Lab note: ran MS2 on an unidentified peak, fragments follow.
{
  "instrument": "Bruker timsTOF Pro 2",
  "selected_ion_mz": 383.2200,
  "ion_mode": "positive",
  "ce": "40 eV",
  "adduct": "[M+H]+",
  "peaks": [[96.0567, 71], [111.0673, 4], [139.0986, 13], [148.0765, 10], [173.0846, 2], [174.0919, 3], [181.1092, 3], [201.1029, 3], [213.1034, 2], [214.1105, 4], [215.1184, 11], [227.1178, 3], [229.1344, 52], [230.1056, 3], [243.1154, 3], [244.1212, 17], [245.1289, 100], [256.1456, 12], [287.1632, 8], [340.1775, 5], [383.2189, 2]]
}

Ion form [M+H]+; neutral M computed as 383.2200 - 1.0073 = 382.2127.
Taking C20H26N6O2 from the 55 candidates at 10 ppm (+2.6 ppm error, RDBE 11).
The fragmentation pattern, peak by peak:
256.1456 C15H18N3O+, loss of C5H9N3O
245.1289 C14H17N2O2+, loss of C6H10N4
244.1212 C12H14N5O+, loss of C8H13NO
229.1344 C14H17N2O+, loss of C6H10N4O
215.1184 C13H15N2O+, loss of C7H12N4O
139.0986 C6H11N4+, loss of C14H16N2O2
96.0567 C4H6N3+, loss of C16H21N3O2
These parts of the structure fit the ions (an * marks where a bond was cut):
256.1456 *c1cccc(-n2nc(C)c(C3COCCN3*)c2C)c1
245.1289 *OCC(*)c1c(C)nn(-c2cccc(OC)c2)c1C
229.1344 *CC(*)c1c(C)nn(-c2cccc(OC)c2)c1C
215.1184 *C(*)c1c(C)nn(-c2cccc(OC)c2)c1C
In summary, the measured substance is COc1cccc(-n2nc(C)c(C3COCCN3Cc3cnn(C)n3)c2C)c1, of composition C20H26N6O2.
